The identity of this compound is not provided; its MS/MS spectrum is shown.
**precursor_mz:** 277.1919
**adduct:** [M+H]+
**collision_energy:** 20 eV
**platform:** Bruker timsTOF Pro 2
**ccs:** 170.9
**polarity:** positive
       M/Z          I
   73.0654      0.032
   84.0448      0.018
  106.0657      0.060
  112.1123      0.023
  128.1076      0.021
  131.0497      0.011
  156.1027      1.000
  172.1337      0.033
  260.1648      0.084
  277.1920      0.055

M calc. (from [M+H]+): 277.1919 - 1.0073 = 276.1846 Da
8 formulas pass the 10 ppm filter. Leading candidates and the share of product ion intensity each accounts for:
C9H24N8S +0.6 ppm, 86%
C13H25FN2O3 -1.1 ppm, 88%
C16H24N2O2 +3.1 ppm, 100%
C9H21FN8O +8.6 ppm, 14%
C13H28N2O2S -9.1 ppm, 88%
Preferred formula C16H24N2O2 -- +3.1 ppm, RDBE 6, strongest fragment support.
The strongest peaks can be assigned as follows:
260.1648 C16H22NO2+, loss of ammonia (H3N)
172.1337 C9H18NO2+, loss of C7H7N
156.1027 C8H14NO2+, loss of C8H11N
106.0657 C7H8N+, loss of C9H17NO2
73.0654 C4H9O+, loss of C12H16N2O
What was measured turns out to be CC1CN(C(=O)CC(N)c2ccccc2)CC(C)(C)O1, i.e. C16H24N2O2.
